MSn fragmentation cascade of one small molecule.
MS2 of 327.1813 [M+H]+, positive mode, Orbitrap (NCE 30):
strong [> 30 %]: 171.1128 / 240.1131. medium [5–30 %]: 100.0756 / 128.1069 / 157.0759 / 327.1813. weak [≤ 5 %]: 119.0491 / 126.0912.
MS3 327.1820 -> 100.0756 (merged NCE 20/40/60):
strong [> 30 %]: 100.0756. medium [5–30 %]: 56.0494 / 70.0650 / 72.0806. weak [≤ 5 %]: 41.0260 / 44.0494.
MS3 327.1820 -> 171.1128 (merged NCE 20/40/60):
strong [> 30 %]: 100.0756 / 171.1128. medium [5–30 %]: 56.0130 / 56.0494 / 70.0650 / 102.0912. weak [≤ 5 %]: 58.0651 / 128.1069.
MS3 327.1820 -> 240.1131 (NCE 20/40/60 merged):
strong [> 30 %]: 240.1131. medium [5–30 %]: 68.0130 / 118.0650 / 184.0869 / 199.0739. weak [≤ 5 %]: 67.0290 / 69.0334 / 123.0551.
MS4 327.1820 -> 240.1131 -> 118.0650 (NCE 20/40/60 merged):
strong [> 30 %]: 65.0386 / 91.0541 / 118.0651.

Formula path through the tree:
C18H23N4O2+ -(C13H13N3O)-> C5H10NO+
C18H23N4O2+ -(C4H9NO)-> C14H14N3O+
{"formula": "C18H22N4O2", "smiles": "Cc1ccc(-c2nc(C#N)c(NCCCN3CCOCC3)o2)cc1"}
